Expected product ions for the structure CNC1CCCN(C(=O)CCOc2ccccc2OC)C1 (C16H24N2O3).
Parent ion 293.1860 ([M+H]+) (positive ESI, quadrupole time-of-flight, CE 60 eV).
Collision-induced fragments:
tall [> 30 %]: 84.081 [C5H10N+]	122.037 [C7H6O2+] | medium [5–30 %]: 77.039 [C6H5+]	121.029 [C7H5O2+]	138.092 [C8H12NO+]	151.124 [C9H15N2+] | short [≤ 5 %]: 82.066 [C5H8N+]	98.097 [C6H12N+]	109.066 [C7H9O+]	109.078 [C6H9N2+]
